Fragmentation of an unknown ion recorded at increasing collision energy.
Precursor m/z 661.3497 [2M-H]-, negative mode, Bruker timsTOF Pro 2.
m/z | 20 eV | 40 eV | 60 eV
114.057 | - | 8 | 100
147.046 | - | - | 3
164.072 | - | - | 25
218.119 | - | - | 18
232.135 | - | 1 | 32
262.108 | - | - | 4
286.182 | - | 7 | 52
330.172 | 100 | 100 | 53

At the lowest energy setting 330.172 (C19H24NO4-) is the base peak; at the highest, 114.057 (C5H8NO2-) is.
Assigned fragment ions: 330.172 C19H24NO4-, 286.182 C18H24NO2-, 232.135 C14H18NO2-, 218.119 C13H16NO2-, 164.072 C9H10NO2-, 114.057 C5H8NO2-
Formula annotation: C19H25NO4
SMILES: O=C(O)C1CCN(C(=O)CCc2cccc(OC3CCCC3)c2)C1
Can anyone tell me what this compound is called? 1-{3-[3-(cyclopentyloxy)phenyl]propanoyl}pyrrolidine-3-carboxylic acid
